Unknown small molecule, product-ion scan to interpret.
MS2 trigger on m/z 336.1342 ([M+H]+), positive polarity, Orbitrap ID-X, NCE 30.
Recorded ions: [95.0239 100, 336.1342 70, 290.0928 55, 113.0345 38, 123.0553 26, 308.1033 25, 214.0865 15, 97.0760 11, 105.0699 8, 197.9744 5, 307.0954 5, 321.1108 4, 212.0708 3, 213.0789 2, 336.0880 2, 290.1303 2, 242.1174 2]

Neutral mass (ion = [M+H]+): 336.1342 - 1.0073 = 335.1269 Da.
With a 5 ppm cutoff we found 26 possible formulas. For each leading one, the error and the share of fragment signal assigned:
C19H17N3O3 -0.2 ppm, 98%
C9H15F2N9O3 +1.0 ppm, 98%
C11H21N5O5S +1.7 ppm, 98%
C13H18N7O2P +2.9 ppm, 98%
Coverage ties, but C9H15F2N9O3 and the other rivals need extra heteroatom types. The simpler C19H17N3O3 is right (-0.2 ppm; RDBE 13).
The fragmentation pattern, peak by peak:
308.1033 C17H14N3O3+, loss of ethylene (C2H4)
290.0928 C17H12N3O2+, loss of C2H6O
214.0865 C13H12NO2+, loss of C6H6N2O
123.0553 C6H7N2O+, loss of C13H11NO2
95.0239 C4H3N2O+, loss of C15H15NO2
Structure: CCn1nccc1C(=O)Nc1cc2oc3ccccc3c2cc1OC (C19H17N3O3).
